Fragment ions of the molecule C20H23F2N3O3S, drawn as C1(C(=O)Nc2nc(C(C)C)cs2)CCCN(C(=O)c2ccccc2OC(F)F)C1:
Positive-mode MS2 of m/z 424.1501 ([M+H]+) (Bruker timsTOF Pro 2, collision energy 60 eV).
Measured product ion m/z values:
strong (>30%): 95.0297 [C6H4F+] 123.0245 [C7H4FO+] 143.0643 [C6H11N2S+] 171.0256 [C8H5F2O2+]
medium (5-30%): 75.0237 114.0719 121.0290 [C7H5O2+] 128.0407 [C5H8N2S+] 155.0641 [C7H11N2S+] 169.0438
